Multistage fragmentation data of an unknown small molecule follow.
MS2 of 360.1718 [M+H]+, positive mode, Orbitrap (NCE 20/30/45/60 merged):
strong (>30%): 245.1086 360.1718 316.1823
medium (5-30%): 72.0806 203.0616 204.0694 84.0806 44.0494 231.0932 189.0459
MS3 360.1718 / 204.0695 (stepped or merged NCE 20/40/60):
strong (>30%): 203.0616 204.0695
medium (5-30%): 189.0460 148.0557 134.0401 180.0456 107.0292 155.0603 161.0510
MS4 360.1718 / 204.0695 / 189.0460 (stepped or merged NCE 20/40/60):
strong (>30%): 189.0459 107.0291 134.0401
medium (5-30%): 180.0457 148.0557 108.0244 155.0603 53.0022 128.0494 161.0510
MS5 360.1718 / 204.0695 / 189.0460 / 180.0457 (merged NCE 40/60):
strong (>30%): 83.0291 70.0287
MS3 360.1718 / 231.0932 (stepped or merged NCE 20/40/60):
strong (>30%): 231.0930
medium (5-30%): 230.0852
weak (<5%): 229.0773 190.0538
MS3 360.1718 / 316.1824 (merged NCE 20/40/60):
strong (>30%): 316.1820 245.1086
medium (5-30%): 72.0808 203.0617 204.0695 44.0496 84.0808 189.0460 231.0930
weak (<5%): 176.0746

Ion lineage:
C19H23FN3O3+, minus C8H14NO2 gives C11H9FN2O+, minus CH3 gives C10H6FN2O+
C19H23FN3O3+, minus C6H11NO2 gives C13H12FN2O+
C19H23FN3O3+, minus CO2 gives C18H23FN3O+
1. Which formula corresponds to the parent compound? C19H22FN3O3
2. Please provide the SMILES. CCN1CCN(c2cc3c(cc2F)c(=O)c(C(=O)O)cn3C2CC2)CC1
3. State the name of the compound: Enrofloxacin
